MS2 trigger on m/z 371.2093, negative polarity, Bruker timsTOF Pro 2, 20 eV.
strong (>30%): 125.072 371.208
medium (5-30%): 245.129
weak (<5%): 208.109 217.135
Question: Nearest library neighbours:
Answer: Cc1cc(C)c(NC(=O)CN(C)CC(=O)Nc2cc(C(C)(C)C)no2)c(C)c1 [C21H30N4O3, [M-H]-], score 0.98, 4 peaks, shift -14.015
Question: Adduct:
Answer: [M-H]-
Question: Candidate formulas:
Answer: C13H34ClN6O2P (-1.0 ppm), C20H28N4O3 (+1.2 ppm), C17H29FN4O4 (-1.9 ppm), C14H33ClN4O5 (+7.1 ppm), C16H32N6S2 (+9.6 ppm); 49 CHNOPSFCl formulas within 10 ppm
Question: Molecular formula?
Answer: C20H28N4O3
Question: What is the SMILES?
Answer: Cc1cc(C)c(NC(=O)CN(C)CC(=O)Nc2cc(C(C)C)no2)c(C)c1
Question: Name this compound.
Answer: 2-[methyl({[(2,4,6-trimethylphenyl)carbamoyl]methyl})amino]-N-[3-(propan-2-yl)-1,2-oxazol-5-yl]acetamide
